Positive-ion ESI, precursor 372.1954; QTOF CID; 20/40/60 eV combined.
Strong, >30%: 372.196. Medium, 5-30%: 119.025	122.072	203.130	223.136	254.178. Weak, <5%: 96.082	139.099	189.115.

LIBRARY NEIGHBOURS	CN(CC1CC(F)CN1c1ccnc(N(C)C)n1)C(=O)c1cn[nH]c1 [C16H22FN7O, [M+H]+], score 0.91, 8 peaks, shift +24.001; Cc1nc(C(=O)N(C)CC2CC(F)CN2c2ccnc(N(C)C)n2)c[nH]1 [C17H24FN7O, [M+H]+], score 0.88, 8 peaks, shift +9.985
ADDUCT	[M+H]+
NEUTRAL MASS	371.1870
CANDIDATE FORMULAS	C16H27FN5O2P (-1.4 ppm), C18H22FN7O (+3.1 ppm), C20H28F3NS (-3.6 ppm), C15H34NO5PS (-3.8 ppm); 56 CHNOPSFCl formulas within 10 ppm
FORMULA	C18H22FN7O
FRAGMENTS	254.178 C12H21FN5+; 223.136 C11H16FN4+; 119.025 C6H3N2O+
RDBE	11
SMILES	CN(CC1CC(F)CN1c1ccnc(N(C)C)n1)C(=O)c1c[nH]c(C#N)c1
